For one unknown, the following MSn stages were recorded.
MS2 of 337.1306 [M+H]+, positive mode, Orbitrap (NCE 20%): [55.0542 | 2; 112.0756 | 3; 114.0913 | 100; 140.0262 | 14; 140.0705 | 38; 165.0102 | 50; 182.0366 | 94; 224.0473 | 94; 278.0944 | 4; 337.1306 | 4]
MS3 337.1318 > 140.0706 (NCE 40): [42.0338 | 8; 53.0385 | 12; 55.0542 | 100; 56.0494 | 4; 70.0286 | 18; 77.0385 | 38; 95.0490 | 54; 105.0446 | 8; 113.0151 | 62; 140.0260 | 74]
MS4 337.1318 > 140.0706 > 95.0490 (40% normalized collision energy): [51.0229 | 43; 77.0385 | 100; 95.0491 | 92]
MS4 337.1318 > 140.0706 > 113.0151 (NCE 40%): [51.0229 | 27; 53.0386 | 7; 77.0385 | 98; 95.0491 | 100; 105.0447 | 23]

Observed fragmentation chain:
C17H22ClN2O3+ -(C10H12ClNO)-> C7H10NO2+ -(CH3NO)-> C6H7O+
Molecular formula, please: C17H21ClN2O3. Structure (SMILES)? CC(=O)NC(CC(=O)N1CCOCC12CC2)c1ccc(Cl)cc1.
